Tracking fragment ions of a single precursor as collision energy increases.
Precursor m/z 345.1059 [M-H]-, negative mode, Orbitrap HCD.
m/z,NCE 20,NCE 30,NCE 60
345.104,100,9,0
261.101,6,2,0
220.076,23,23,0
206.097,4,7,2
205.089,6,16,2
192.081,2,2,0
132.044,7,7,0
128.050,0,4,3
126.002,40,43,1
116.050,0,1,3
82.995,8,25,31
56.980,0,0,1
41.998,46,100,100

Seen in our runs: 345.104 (C21H17N2OS-) tops the low-energy scan, 41.998 (CNO-) tops the high-energy scan.
{"formula": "C21H18N2OS", "smiles": "O=C(NCC(c1ccccc1)c1c[nH]c2ccccc12)c1cccs1"}
